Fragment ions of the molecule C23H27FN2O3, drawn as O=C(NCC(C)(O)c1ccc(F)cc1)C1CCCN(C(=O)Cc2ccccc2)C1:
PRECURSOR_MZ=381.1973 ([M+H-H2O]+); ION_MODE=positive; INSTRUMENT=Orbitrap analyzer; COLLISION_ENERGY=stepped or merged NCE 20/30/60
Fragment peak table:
abundant (above 30% of base peak):
84.081 [C5H10N+]; 91.054 [C7H7+]; 112.076 [C6H10NO+]; 202.123 [C13H16NO+]; 230.118 [C14H16NO2+]; 381.197 [C23H26FN2O2+]
less abundant (5-30%):
56.050 [C3H6N+]; 69.070 [C5H9+]; 245.145 [C15H18FN2+]; 263.155 [C15H20FN2O+]
low abundance (below 5%):
121.029 [C7H5O2+]; 123.061 [C8H8F+]; 123.092 [C7H11N2+]; 135.061 [C9H8F+]; 152.087 [C9H11FN+]; 280.100; 363.187 [C23H24FN2O+]
